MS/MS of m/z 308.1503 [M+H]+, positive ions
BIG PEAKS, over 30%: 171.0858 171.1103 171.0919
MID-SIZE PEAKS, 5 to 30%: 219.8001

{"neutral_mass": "307.1433", "candidate_formulas": "C17H17N5O (-0.9 ppm), C9H21N7O3S (+1.2 ppm), C11H22ClN5O3 (+6.2 ppm), C17H22FNOS (+7.8 ppm); 23 CHNOPSFCl formulas within 10 ppm", "formula": "C17H17N5O", "smiles": "CC(NC(=O)Nc1ccncc1)c1nc(-c2ccccc2)c[nH]1", "instrument": "Bruker timsTOF Pro 2", "collision_energy": "40 eV", "ccs": "199.7"}
